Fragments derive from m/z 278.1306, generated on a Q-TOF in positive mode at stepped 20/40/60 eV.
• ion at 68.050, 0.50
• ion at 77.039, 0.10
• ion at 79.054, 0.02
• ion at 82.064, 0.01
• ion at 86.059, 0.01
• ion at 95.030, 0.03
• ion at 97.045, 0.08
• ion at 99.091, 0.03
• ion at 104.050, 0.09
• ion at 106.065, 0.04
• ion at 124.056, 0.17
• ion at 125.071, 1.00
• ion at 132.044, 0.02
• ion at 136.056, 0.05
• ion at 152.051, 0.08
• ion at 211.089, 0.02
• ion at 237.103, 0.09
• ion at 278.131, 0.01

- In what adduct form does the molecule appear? [M+H]+
- Which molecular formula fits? C14H16FN3O2
- Structural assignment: c1ccc(NC(=O)C(=O)N(C)C(C)CC#N)c(F)c1C
